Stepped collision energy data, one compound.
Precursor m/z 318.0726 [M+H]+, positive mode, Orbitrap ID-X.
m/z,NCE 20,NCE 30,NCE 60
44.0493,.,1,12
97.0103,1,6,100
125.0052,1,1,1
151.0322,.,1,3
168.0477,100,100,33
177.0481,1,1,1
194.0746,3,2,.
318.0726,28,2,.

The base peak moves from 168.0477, C8H10NOS+, at the lowest energy to 97.0103, C5H5S+, at the highest.
Molecular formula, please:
C15H15N3OS2
Proposed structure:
c1(-c2ccn(CCNC(=O)Cc3cccs3)n2)ccsc1
